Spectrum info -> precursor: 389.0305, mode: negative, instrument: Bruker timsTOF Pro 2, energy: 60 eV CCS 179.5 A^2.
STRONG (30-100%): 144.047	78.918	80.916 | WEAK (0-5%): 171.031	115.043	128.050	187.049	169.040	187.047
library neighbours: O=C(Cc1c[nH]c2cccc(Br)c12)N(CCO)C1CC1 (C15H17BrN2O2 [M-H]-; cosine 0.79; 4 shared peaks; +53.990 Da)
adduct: [M-H]-
formula: C18H16BrFN2O2
precursor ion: C18H15BrFN2O2-
smiles: COc1cccc2[nH]cc(CC(=O)NCc3cc(Br)ccc3F)c12
